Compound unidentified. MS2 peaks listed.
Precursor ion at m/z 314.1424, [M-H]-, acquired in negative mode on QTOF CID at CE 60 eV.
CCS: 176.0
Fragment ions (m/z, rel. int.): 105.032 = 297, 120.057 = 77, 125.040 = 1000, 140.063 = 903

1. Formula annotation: C16H18FN5O
2. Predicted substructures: lactam; pyridine; pyrimidine; aryl fluoride
3. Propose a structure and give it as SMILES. CCc1ncnc(NC2CC(=O)N(C)C2c2cccnc2)c1F
